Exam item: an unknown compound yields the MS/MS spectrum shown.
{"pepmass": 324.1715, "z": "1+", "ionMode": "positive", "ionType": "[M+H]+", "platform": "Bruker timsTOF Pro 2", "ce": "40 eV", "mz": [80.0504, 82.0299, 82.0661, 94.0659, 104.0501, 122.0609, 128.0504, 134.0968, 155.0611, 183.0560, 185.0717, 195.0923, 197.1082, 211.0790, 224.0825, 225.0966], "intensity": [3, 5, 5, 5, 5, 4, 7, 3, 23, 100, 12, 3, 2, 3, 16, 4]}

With [M+H]+ as the ion type, we get M = 324.1715 - 1.0073 = 323.1642.
Formula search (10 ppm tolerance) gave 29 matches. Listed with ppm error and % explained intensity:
C10H23FN7O2P +2.3 ppm, 83%
C19H21N3O2 +2.6 ppm, 97%
C9H19F2N9O2 +3.9 ppm, 91%
Looks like C19H21N3O2 is the answer: fragments fit, +2.6 ppm, RDBE 11.
With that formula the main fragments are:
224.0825 C13H10N3O+, loss of C6H12O
185.0717 C11H9N2O+, loss of C8H13NO
183.0560 C11H7N2O+, loss of C8H15NO
155.0611 C10H7N2+, loss of C9H15NO2
94.0659 C6H8N+, loss of C13H14N2O2
82.0661 C5H8N+, loss of C14H14N2O2
82.0299 C4H4NO+, loss of C15H18N2O
Interpreted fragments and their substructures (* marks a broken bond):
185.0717 *C(=O)c1cnc(-c2ccccc2)nc1
183.0560 *C(=O)c1cnc(-c2ccccc2)nc1
155.0611 *c1cnc(-c2ccccc2)nc1
82.0299 *C(=O)N(*)C1CC1
Identified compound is N-cyclopropyl-N-[(oxolan-3-yl)methyl]-2-phenylpyrimidine-5-carboxamide; C19H21N3O2; C(C1CCOC1)N(C(=O)c1cnc(-c2ccccc2)nc1)C1CC1
